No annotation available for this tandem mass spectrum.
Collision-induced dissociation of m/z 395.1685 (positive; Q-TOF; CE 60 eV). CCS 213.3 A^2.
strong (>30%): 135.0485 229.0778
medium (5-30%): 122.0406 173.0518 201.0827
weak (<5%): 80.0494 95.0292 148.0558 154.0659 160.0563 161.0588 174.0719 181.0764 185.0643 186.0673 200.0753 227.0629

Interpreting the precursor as [M+H]+ gives M = 395.1685 - 1.0073, i.e. 394.1612 Da.
Formula: C22H20F2N4O, +1.8 ppm, RDBE 14 (one of 122 candidates at 10 ppm).
Top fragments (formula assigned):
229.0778 C13H10FN2O+, loss of C9H11FN2
227.0629 C13H8FN2O+, loss of C9H13FN2
201.0827 C12H10FN2+, loss of C10H11FN2O
122.0406 C7H5FN+, loss of C15H16FN3O
95.0292 C6H4F+, loss of C16H17FN4O
Suggested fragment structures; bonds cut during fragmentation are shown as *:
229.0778 *C(=O)c1nn(-c2ccccc2F)c2c1CCC2
227.0629 *C(=O)c1nn(-c2ccccc2F)c2c1CCC2
201.0827 *c1nn(-c2ccccc2F)c2c1CCC2
95.0292 *c1ccccc1F
The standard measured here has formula C22H20F2N4O and structure O=C(Nc1ccc2c(c1F)CCNC2)c1nn(-c2ccccc2F)c2c1CCC2.
